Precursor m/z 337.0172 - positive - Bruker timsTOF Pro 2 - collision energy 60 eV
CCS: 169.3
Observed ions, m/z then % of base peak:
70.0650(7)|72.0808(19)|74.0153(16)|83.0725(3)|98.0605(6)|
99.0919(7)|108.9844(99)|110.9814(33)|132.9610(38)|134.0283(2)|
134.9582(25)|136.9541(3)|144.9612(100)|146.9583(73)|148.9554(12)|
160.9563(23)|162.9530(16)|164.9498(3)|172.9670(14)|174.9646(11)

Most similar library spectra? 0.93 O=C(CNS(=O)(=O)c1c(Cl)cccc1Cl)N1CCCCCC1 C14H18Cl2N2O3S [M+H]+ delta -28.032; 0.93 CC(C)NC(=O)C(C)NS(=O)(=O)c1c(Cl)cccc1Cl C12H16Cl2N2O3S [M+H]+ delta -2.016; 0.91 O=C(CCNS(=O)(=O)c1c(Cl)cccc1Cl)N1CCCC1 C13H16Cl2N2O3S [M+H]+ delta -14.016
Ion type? [M+H]+
Formulas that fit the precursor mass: C12H14Cl2N2O3S (-0.9 ppm), C13H3F3N4O4 (-2.1 ppm), C7H8ClF3N4O6 (+4.4 ppm), C9H14ClFO8S (+5.1 ppm), C9H5FN10S2 (-7.4 ppm); 122 CHNOPSFCl formulas within 10 ppm
Formula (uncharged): C12H14Cl2N2O3S
Any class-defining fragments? 70.0650 = pyrrolinium (proline/pyrrolidine immonium)
Annotation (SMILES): O=C(CNS(=O)(=O)c1c(Cl)cccc1Cl)N1CCCC1
